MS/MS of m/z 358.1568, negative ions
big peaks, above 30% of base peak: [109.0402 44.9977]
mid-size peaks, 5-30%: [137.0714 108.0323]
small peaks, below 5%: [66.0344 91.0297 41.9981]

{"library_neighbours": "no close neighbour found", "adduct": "[M+HCOO]-", "formula": "C15H21F2N3O2", "rdbe": "6", "smiles": "CCOc1cccc(NC(=O)NC2(C)CCC(F)(F)CC2)n1", "instrument": "Orbitrap ID-X", "collision_energy": "NCE 60"}
